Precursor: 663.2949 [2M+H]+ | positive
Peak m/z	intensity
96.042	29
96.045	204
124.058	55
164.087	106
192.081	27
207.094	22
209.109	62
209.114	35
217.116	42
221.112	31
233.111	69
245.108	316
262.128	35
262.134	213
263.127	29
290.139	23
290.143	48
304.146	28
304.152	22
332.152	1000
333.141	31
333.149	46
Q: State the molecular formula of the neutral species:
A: C16H18FN5O2
Q: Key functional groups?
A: amide; lactam; benzene ring; aryl fluoride
Q: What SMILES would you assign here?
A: CC(=O)NCc1cn(C2CCCN(c3cccc(F)c3)C2=O)nn1
Q: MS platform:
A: Bruker timsTOF Pro 2
Q: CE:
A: 40 eV
Q: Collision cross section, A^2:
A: 232.3
